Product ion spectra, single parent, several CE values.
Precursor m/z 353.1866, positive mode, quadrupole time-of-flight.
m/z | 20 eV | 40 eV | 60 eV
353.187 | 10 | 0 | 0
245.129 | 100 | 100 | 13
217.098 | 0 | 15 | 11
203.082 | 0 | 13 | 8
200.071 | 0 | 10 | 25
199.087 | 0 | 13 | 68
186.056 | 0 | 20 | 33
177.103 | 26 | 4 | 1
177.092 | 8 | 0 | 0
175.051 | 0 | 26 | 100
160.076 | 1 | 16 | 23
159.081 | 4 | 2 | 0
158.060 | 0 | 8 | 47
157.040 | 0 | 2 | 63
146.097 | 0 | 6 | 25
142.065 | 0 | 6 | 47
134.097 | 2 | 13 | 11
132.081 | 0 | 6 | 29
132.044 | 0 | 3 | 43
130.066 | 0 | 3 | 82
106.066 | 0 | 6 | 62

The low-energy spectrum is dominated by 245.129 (C14H17N2O2+), the high-energy spectrum by 175.051 (C9H7N2O2+).
{"adduct": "[M+H]+", "fragments": "245.129 C14H17N2O2+, 217.098 C12H13N2O2+, 203.082 C11H11N2O2+, 200.071 C12H10NO2+, 199.087 C12H11N2O+, 186.056 C11H8NO2+, 177.103 C10H13N2O+, 175.051 C9H7N2O2+", "formula": "C21H24N2O3", "smiles": "Cc1ccc(OCCCC(=O)N2CCCc3c(C(N)=O)cccc32)cc1"}
